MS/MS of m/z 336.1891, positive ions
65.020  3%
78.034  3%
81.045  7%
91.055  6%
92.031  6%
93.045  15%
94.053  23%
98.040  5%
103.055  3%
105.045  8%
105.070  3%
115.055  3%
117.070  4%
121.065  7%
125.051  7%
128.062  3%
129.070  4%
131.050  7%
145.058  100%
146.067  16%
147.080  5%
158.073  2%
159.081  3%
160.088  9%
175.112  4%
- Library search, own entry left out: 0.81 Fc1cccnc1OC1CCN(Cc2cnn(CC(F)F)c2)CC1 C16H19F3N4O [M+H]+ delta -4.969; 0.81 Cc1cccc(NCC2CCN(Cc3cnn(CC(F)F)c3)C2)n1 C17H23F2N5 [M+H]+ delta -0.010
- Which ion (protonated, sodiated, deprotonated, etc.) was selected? [M+H]+
- Possible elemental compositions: C13H21N9O2 (0.0 ppm), C16H28F2NO2P (-2.2 ppm), C18H23F2N3O (+2.7 ppm), C13H26FN5O2S (+8.1 ppm); 25 CHNOPSFCl formulas within 10 ppm
- Elemental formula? C18H23F2N3O
- Parent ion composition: C18H24F2N3O+
- Which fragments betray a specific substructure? 91.055 = benzyl/tropylium
- SMILES: COc1ccc2c(c1)CCCC2CNCc1cnn(CC(F)F)c1
- Instrument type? Bruker timsTOF Pro 2
- CE: 60 eV
- Collision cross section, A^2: 179.5
